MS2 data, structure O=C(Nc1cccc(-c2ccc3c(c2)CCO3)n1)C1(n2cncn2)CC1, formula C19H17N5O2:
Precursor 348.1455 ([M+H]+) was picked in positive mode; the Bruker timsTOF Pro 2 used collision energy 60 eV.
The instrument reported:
108.0559(29);
141.0704(36);
151.0549(22);
153.0575(20);
167.0735(41);
168.0807(32);
169.0645(16);
170.0609(20);
196.0765(100);
211.0874(13);
238.0981(14);
239.0847(17)
Ion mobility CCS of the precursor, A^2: 186.2
